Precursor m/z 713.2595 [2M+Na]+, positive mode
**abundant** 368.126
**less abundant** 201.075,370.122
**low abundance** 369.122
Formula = C17H20ClN5O
Groups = urea; benzene ring; aryl chloride
Smiles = O=C(NCCc1nnc2n1CCC2)N1CCc2ccc(Cl)cc2C1
Instrument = Bruker timsTOF Pro 2
Collision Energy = 20/40/60 eV combined
Ccs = 248.8
